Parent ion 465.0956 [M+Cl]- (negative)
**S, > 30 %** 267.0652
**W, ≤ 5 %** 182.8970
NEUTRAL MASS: 430.1264
FORMULA: C22H22O9
PRECURSOR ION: C22H22ClO9-
FRAGMENTS: 267.0652 C16H11O4-
CLASS: Isoflavonoids / Isoflavonoid O-glycosides
SMILES: COc1ccc(-c2coc3cc(OC4OC(CO)C(O)C(O)C4O)ccc3c2=O)cc1
NAME: Ononin
MAIN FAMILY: Fabaceae
INSTRUMENT: Orbitrap ID-X
COLLISION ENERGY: NCE 20%
